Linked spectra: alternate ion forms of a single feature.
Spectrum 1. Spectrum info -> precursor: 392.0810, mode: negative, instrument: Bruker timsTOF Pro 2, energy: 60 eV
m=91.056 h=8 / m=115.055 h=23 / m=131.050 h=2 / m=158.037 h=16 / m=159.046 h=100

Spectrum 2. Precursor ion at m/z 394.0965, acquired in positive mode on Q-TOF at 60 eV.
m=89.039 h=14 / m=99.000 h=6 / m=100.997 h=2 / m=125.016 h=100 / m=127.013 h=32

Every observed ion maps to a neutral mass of 393.0883 from 392.0810 as [M-H]-; 393.0892 from 394.0965 as [M+H]+.
1. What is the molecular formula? C21H16ClN3O3
2. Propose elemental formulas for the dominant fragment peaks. from the [M-H]- precursor, 159.046 C10H7O2-, 115.055 C9H7-, 91.056 C7H7-
3. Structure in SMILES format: Cc1ccc2oc(C(=O)Nc3ccnn3Cc3ccc(Cl)cc3)cc(=O)c2c1
